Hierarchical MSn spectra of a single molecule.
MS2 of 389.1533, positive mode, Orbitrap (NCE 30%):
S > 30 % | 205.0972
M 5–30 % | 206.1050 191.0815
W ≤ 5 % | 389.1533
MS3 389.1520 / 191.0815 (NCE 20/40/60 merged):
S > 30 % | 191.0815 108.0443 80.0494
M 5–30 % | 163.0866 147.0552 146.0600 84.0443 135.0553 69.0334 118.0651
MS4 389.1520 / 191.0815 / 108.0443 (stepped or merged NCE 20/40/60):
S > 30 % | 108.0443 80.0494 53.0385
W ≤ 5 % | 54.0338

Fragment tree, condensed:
C20H25N2O4S+, minus C10H14O2S gives C10H11N2O2+
PRECURSOR_TYPE: [M+H]+
Anyone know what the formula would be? C20H24N2O4S
Structure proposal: COc1ccc(NS(=O)(=O)c2c(C)cc(C)cc2C)cc1N1CCCC1=O
